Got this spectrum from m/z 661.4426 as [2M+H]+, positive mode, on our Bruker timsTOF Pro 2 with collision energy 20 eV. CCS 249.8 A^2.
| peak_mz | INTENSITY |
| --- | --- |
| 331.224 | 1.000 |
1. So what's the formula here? C17H26N6O
